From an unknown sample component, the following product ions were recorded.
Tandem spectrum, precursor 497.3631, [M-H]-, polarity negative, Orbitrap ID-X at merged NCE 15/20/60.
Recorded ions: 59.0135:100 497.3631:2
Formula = C32H50O4
Name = 3-Acetyl-beta-boswellic acid
Smiles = CC(=O)OC1CCC2(C)C(CCC3(C)C2CC=C2C4C(C)C(C)CCC4(C)CCC23C)C1(C)C(=O)O
